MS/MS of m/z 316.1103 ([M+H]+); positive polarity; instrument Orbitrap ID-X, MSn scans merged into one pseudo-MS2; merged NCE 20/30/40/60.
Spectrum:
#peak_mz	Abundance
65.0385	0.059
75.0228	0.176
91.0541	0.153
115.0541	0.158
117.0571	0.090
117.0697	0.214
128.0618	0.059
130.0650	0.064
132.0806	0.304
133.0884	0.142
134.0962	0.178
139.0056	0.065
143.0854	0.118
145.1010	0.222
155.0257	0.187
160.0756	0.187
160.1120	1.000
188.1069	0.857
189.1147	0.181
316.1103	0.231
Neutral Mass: 315.1026
Fragments: 188.1069 C12H14NO+; 160.1120 C11H14N+; 155.0257 C8H8ClO+; 132.0806 C9H10N+; 117.0697 C9H9+
Diagnostic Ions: 91.0541 = benzyl/tropylium
Formula: C18H18ClNO2
Smiles: O=C(Nc1ccc2c(c1)CCC2)C(C)Oc1ccccc1Cl
Name: 2-(2-chlorophenoxy)-N-(2,3-dihydro-1H-inden-5-yl)propanamide
